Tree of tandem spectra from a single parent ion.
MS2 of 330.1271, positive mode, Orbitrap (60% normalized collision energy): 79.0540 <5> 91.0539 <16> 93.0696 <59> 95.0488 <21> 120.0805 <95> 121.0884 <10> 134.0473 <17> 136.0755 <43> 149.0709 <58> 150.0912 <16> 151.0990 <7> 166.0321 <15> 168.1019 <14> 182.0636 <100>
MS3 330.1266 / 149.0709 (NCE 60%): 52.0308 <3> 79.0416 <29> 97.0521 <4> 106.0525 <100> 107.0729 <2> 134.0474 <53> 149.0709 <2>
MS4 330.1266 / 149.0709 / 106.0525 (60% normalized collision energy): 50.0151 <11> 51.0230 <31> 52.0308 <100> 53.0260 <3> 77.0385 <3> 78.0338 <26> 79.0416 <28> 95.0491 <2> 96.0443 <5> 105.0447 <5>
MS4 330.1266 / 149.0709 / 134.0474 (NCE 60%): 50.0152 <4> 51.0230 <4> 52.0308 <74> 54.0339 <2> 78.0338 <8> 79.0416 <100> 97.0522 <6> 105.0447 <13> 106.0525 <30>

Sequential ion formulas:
C17H20N3O2S+, minus C9H11NOS gives C8H9N2O+, minus C2H3O gives C6H6N2+
C17H20N3O2S+, minus C9H11NOS gives C8H9N2O+, minus CH3 gives C7H6N2O+
1. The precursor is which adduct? [M+H]+
2. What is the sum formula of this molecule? C17H19N3O2S
3. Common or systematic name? Ufiprazole
4. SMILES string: COc1ccc2nc(SCc3ncc(C)c(OC)c3C)[nH]c2c1
